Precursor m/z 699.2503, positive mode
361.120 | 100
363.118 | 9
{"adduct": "[2M+Na]+", "formula": "C16H22N2O4S", "instrument": "Bruker timsTOF Pro 2", "collision_energy": "stepped 20/40/60 eV", "ccs": "266.3"}
